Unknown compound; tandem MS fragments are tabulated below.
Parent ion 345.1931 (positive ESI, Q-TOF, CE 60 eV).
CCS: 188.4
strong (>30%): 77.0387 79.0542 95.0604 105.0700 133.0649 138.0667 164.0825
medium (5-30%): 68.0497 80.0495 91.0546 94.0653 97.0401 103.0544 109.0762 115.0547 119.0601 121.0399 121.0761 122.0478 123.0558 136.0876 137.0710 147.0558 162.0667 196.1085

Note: [M+H]+ assumed; M = 345.1931 - 1.0073 = 344.1858 Da.
Only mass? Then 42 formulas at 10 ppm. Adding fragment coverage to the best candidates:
C11H24N10OS +0.9 ppm, 100%
C18H24N4O3 +2.9 ppm, 100%
C12H25N8O2P +5.9 ppm, 100%
C11H21FN10O2 +7.3 ppm, 100%
Equal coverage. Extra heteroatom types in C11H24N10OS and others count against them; C18H24N4O3 stands (+2.9 ppm, RDBE 9).
Interpreting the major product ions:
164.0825 C8H10N3O+, loss of C10H15NO2
138.0667 C6H8N3O+, loss of C12H17NO2
133.0649 C9H9O+, loss of C9H16N4O2
105.0700 C8H9+, loss of C10H16N4O3
95.0604 C5H7N2+, loss of C13H18N2O3
Which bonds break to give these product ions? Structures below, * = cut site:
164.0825 *CCn1nc(C)c(NC(*)=O)c1C
138.0667 *C(=O)Nc1c(C)nn(*)c1C
133.0649 *C1c2ccccc2CC1O
95.0604 *c1c(C)nn(*)c1C
Answer: C18H24N4O3, COCCn1nc(C)c(NC(=O)NC2c3ccccc3CC2O)c1C
